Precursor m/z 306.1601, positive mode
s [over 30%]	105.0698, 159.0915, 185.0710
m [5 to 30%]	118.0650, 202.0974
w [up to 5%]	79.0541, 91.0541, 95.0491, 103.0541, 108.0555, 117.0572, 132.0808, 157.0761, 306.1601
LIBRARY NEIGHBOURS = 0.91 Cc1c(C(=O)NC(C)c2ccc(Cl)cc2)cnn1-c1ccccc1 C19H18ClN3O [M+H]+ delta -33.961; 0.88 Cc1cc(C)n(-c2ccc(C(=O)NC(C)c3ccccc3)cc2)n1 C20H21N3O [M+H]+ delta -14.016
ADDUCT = [M+H]+
NEUTRAL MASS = 305.1528
FORMULA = C19H19N3O
SMILES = N(C(=O)c1cc(C)nn1-c1ccccc1)C(C)c1ccccc1
INSTRUMENT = Orbitrap ID-X
COLLISION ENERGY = NCE 45
